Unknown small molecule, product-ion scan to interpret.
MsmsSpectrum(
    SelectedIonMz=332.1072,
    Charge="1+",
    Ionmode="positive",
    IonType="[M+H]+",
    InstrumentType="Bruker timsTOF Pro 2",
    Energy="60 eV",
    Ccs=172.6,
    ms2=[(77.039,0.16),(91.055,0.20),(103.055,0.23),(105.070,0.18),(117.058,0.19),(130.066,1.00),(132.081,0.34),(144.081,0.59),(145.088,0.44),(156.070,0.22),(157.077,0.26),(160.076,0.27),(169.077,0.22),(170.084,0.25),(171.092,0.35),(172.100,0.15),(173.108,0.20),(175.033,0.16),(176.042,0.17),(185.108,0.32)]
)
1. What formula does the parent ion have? C16H18N3O3S+
2. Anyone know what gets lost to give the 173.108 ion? C5H5NO3S
3. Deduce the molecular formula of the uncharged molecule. C16H17N3O3S
4. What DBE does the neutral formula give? 10
5. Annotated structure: Cc1cc(C)cc(-n2ccnc2S(=O)(=O)Cc2cc(C)on2)c1
